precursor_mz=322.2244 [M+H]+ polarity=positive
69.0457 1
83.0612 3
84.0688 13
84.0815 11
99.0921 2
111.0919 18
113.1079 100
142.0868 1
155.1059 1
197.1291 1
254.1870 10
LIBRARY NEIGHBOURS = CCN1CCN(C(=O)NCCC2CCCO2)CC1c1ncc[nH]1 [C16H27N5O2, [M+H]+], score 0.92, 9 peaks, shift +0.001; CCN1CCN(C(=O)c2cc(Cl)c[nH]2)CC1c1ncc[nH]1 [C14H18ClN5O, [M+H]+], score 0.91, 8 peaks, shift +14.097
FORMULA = C16H27N5O2
SMILES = CCN1CCN(C(=O)NCC2CCCCO2)CC1c1ncc[nH]1
INSTRUMENT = Bruker timsTOF Pro 2
COLLISION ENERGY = 40 eV
CCS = 179.4
